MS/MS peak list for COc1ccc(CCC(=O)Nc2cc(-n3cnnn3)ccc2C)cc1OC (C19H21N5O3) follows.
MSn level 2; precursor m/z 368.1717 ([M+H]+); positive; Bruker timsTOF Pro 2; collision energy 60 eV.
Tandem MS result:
HIGH (above 30% of base peak): 107.049 [C7H7O+] 151.076 [C9H11O2+] 133.064 [C9H9O+] 135.044 [C8H7O2+]
MID (5-30%): 108.057 148.087 91.054 [C7H7+] 90.047 [C7H6+]
